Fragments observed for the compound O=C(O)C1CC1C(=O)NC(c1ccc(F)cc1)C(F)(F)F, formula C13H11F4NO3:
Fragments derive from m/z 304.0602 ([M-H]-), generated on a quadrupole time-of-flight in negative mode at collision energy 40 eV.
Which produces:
160.020 999
180.026 251
216.046 56
190.030 52
120.025 47
188.051 35
Collision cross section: 170.6
